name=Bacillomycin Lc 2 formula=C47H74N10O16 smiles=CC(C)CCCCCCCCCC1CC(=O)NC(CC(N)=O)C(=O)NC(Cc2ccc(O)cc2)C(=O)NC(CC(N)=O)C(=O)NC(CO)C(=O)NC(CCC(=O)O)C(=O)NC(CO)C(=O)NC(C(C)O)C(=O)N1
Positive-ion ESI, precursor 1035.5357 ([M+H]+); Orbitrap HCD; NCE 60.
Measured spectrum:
233.092 [18]; 198.222 [81]; 188.071 [27]; 171.076 [13]; 157.061 [12]; 146.060 [14]; 139.050 [12]; 136.076 [100] "C8H10NO+"; 126.055 [16]; 125.071 [14]; 119.049 [16]; 107.049 [29] "C7H7O+"; 91.054 [32] "C7H7+"; 87.055 [19]; 84.044 [34]; 83.085 [12] "C6H11+"; 74.060 [16]; 70.028 [23]; 69.070 [15] "C5H9+"; 60.044 [15] "C2H6NO+"
